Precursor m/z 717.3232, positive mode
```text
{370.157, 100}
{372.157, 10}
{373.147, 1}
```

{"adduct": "[2M+Na]+", "formula": "C18H25N3O2S", "instrument": "Bruker timsTOF Pro 2", "collision_energy": "20 eV", "ccs": "262.1"}
